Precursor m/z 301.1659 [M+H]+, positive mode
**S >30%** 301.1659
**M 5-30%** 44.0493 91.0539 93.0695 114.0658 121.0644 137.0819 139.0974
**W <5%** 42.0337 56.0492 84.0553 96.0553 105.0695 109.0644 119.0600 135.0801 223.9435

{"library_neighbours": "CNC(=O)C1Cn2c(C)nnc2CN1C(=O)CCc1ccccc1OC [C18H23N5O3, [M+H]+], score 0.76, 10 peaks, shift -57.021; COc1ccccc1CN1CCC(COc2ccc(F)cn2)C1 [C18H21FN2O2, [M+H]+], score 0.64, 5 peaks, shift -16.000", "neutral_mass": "300.1586", "formula": "C16H20N4O2", "fragments": "139.0974 C6H11N4+, 137.0819 C6H9N4+, 121.0644 C8H9O+, 91.0539 C7H7+, 44.0493 C2H6N+", "smiles": "COc1ccccc1CCC(=O)N1CCn2c(C)nnc2C1", "instrument": "Orbitrap ID-X", "collision_energy": "NCE 15/20/45/60 merged"}
